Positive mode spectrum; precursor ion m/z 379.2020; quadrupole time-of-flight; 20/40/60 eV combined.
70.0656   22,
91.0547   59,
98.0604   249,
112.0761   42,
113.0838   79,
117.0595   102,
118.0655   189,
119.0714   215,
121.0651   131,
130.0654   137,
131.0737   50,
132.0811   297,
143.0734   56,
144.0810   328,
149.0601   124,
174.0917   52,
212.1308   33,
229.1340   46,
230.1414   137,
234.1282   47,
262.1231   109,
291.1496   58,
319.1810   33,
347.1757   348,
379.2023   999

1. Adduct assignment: [M+H]+
2. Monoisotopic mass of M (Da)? 378.1943
3. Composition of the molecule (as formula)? C23H26N2O3
4. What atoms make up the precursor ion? C23H27N2O3+
5. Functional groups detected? ester, lactam, methoxy, aniline nitrogen, benzene ring
6. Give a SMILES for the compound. c12ccccc1N(Cc1ccc(C(=O)OC)cc1)CC2CCN1CCCC1=O
